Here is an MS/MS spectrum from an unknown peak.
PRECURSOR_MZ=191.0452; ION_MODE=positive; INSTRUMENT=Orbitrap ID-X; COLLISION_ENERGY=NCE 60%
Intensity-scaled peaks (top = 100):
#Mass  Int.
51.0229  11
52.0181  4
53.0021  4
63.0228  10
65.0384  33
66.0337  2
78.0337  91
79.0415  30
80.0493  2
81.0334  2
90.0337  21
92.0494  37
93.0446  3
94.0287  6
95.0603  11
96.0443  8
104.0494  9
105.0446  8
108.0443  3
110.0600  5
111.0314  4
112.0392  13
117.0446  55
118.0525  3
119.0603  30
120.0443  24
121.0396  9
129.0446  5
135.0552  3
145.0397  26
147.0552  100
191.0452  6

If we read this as [M+H]+, the neutral should be 191.0452 - 1.0073 = 190.0379 Da.
Accurate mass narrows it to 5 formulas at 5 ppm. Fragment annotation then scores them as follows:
C9H6N2O3 +0.4 ppm, 99%
C7H8F2N2S +1.6 ppm, 53%
C6H10ClF3O +3.7 ppm, 0%
C5H10F3O2P +4.6 ppm, 0%
Fragment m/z 147.0552 (C8H7N2O+) is derivable from C9H6N2O3 only; C7H8F2N2S lacks the atoms for it.
Most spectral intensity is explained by C9H6N2O3; it sits at +0.4 ppm with RDBE 8.
Fragment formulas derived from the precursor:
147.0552 C8H7N2O+, loss of carbon dioxide (CO2)
145.0397 C8H5N2O+, loss of formic acid (or H2O + CO) (CH2O2)
129.0446 C8H5N2+, loss of CH2O3
119.0603 C7H7N2+, loss of C2O3
118.0525 C7H6N2+, loss of C2HO3
117.0446 C7H5N2+, loss of C2H2O3
Fragmentation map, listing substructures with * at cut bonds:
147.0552 *c1c[nH]c2ccncc2c1=O
145.0397 *c1c[nH]c2ccncc2c1=O
The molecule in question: 4-HYDROXY-1,6-NAPHTHYRIDINE-3-CARBOXYLIC ACID (C9H6N2O3), SMILES O=C(O)c1c[nH]c2ccncc2c1=O.
